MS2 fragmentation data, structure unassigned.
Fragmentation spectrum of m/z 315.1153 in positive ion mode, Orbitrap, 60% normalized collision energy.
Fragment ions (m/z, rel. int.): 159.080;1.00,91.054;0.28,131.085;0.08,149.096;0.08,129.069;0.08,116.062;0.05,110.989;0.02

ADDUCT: [M+H]+
FORMULA: C17H18N2O2S
SMILES: CC(=O)c1sc(NC(=O)c2ccc3c(c2)CCCC3)nc1C
